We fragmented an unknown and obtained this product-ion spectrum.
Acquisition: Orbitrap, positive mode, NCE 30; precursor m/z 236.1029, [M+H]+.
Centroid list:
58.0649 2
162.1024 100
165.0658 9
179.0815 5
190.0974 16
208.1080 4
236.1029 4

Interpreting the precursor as [M+H]+ gives M = 236.1029 - 1.0073, i.e. 235.0956 Da.
How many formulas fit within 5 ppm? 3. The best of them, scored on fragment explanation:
C11H13N3O3 -0.3 ppm, 100%
C9H15F2N3S +0.6 ppm, 1%
C6H14ClN7O +3.4 ppm, 5%
Flag: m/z 162.1024 has no C6H14ClN7O-derived formula; C11H13N3O3 gives C9H12N3+.
Final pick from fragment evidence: C11H13N3O3, at -0.3 ppm, RDBE 7.
Reading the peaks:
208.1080 C10H14N3O2+, loss of carbon monoxide (CO)
190.0974 C10H12N3O+, loss of formic acid (or H2O + CO) (CH2O2)
179.0815 C9H11N2O2+, loss of C2H3NO
165.0658 C8H9N2O2+, loss of C3H5NO
162.1024 C9H12N3+, loss of C2H2O3
Verdict: CN1CCN(c2cccc(C(=O)O)n2)CC1=O (formula C11H13N3O3).
